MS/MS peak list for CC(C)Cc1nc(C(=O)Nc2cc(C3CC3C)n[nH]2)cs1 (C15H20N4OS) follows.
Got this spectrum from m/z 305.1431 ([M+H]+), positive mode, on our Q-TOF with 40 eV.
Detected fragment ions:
{"mass_to_charge": [99.0263, 140.0530, 168.0484, 170.0450, 204.0594, 287.1326],
 "height": [5, 9, 100, 5, 5, 25]}
CCS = 180.4
